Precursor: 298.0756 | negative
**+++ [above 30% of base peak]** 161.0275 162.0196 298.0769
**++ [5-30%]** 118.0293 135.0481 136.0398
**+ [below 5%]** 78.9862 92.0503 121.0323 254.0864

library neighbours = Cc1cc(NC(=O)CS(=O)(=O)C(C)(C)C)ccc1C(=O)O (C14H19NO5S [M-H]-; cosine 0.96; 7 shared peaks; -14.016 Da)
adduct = [M-H]-
candidate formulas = C13H17NO5S (+0.4 ppm), C14H10FN5O2 (+3.4 ppm), C9H19ClN3O4P (+9.0 ppm); 38 CHNOPSFCl formulas within 10 ppm
formula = C13H17NO5S
rdbe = 6
smiles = CC(C)(C)S(=O)(=O)CC(=O)Nc1cccc(C(=O)O)c1
instrument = Bruker timsTOF Pro 2
collision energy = 20 eV
ccs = 168.2
